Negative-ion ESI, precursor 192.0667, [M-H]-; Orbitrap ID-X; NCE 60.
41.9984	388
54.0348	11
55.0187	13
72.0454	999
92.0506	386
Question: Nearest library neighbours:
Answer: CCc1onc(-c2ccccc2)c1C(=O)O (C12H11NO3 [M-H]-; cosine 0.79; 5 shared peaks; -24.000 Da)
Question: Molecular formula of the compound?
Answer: C10H11NO3
Question: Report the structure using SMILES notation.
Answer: CCC(=O)Nc1cccc(C(=O)O)c1
